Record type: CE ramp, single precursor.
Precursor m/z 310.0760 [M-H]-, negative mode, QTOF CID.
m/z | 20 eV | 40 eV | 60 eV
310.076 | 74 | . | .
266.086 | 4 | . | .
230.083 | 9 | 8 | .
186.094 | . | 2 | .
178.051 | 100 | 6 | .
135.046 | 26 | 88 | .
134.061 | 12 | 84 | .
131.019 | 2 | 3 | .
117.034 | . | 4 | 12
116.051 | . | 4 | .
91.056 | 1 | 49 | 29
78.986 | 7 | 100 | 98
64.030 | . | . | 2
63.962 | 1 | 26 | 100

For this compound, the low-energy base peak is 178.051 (C9H8NO3-) and the high-energy base peak is 63.962 (O2S-).
- MS2 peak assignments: 178.051 C9H8NO3-; 135.046 C8H7O2-; 134.061 C8H8NO-; 117.034 C8H5O-; 91.056 C7H7-; 78.986 CH3O2S-; 63.962 O2S-
- Suggest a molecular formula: C14H17NO5S
- Identify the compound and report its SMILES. CC1(NC(=O)Cc2cccc(C(=O)O)c2)CCS(=O)(=O)C1
